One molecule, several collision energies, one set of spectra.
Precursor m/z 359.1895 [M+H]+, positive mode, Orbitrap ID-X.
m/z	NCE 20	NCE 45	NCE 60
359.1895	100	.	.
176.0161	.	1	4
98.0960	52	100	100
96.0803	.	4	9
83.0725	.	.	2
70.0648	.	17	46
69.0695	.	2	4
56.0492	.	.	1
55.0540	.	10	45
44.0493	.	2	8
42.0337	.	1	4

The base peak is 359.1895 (C19H27N4OS+) when the collision energy is low and 98.0960 (C6H12N+) when it is high.
1. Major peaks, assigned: 98.0960 C6H12N+; 70.0648 C4H8N+; 55.0540 C4H7+
2. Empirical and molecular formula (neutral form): C19H26N4OS
3. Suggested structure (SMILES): Cc1nc2ccc(C(=O)NC3CCN(C4CCN(C)CC4)C3)cc2s1
